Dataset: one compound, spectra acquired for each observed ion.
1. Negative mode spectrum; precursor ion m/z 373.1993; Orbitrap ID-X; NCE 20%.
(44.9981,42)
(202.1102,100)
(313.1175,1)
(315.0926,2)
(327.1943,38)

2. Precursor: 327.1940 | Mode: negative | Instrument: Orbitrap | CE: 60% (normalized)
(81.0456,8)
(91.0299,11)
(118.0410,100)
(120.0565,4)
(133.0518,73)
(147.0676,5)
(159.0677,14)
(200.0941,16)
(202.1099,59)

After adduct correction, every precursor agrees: 328.2011 from 373.1993 as [M+HCOO]-; 328.2013 from 327.1940 as [M-H]-.
- Which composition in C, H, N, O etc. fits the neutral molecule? C17H24N6O
- Exercise: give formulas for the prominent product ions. from the [M+HCOO]- precursor, 327.1943 C17H23N6O-, 202.1102 C10H12N5-
- 2D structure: CC1CCCC1NC(=O)N1CCC(Nc2ccc3nccn3n2)C1
